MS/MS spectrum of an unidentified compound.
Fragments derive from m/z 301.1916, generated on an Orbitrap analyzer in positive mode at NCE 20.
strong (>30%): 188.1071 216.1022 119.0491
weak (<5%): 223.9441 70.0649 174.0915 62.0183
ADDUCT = [M+H]+
FORMULA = C18H24N2O2
SMILES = C1CCCC1NC(=O)C1CCCN1C(=O)c1ccc(C)cc1
